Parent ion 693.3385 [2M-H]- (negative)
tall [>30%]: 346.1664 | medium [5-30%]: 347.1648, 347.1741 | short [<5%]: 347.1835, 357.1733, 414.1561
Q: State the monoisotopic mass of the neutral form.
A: 347.1733
Q: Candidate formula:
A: C19H25NO5
Q: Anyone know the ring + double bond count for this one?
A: 8
Q: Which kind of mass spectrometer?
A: Bruker timsTOF Pro 2
Q: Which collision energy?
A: 20 eV
Q: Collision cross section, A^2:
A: 258.8
